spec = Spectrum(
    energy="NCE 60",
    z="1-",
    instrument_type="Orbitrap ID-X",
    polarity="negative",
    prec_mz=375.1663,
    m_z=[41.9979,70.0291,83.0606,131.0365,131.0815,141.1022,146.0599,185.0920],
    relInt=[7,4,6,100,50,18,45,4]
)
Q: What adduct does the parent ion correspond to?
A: [M-H]-
Q: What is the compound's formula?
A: C18H24N4O5
Q: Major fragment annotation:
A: 185.0920 C8H13N2O3-, 141.1022 C7H13N2O-, 131.0815 C5H11N2O2-, 83.0606 C4H7N2-, 41.9979 CNO-
Q: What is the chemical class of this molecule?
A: Carboxylic acids and derivatives / Amino acids, peptides, and analogues
Q: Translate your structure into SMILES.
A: COc1cccc2ccn(CCC(=O)NC(CCCNC(N)=O)C(=O)O)c12
